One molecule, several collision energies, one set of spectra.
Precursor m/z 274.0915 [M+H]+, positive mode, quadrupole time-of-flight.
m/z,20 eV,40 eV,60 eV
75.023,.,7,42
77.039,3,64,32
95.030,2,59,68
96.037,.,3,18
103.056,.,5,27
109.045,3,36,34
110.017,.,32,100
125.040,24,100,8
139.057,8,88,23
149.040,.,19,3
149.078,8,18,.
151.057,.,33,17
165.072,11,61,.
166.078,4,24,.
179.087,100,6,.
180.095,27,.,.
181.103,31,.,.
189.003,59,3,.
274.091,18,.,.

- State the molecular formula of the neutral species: C12H16FNO3S
- Structure, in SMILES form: C=C(C)CN(C)S(=O)(=O)c1ccc(F)c(OC)c1
